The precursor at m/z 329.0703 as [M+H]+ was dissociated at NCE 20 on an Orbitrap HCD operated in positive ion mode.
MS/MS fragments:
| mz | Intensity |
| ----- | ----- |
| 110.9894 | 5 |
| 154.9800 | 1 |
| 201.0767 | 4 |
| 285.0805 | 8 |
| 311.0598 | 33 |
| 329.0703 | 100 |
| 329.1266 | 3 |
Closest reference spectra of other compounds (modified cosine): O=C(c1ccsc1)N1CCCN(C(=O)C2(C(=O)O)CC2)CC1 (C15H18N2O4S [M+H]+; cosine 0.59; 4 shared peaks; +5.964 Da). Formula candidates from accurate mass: C15H12N4O3S (0.0 ppm), C9H18Cl2N6OS (-2.9 ppm), C12H10F2N4O5 (+3.3 ppm), C10H16O12 (-3.5 ppm), C9H15Cl2FN6O2 (+3.9 ppm); 47 CHNOPSFCl formulas within 5 ppm. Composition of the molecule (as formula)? C15H12N4O3S. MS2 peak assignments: 311.0598 C15H11N4O2S+, 285.0805 C14H13N4OS+, 110.9894 C5H3OS+. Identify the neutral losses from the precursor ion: H2O (water) to 311.0598; CO2 (carbon dioxide) to 285.0805. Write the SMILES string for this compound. Cc1nc(-c2cccc(NC(=O)c3ccc(C(=O)O)s3)c2)n[nH]1.
